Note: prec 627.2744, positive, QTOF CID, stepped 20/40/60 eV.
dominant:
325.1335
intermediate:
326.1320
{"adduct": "[2M+Na]+", "neutral_mass": "302.1431", "formula": "C17H19FN2O2"}
